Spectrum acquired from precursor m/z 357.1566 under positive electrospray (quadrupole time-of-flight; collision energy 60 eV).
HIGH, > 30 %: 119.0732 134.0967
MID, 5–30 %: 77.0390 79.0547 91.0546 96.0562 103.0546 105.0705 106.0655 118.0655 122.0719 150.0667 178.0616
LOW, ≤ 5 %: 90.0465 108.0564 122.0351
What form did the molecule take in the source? [M+H]+. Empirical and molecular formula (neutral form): C18H20N4O4. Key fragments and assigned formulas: 134.0967 C9H12N+; 119.0732 C8H9N+; 106.0655 C7H8N+. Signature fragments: 91.0546 = benzyl/tropylium; 77.0390 = phenyl. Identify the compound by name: 2-{3-[1-(4-ethylphenyl)-5-oxopyrrolidine-3-amido]-1H-pyrazol-1-yl}acetic acid. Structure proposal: CCc1ccc(N2CC(C(=O)Nc3ccn(CC(=O)O)n3)CC2=O)cc1.
